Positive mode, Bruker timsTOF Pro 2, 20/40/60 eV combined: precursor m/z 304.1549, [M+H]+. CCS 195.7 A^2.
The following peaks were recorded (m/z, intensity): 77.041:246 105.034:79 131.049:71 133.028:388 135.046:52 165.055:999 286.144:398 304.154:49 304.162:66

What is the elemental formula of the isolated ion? C17H22NO4+. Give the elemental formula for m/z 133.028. C8H5O2+. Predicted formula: C17H21NO4. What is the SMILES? COc1ccc(CNC(=O)C2C3CCCCC32)cc1C(=O)O.
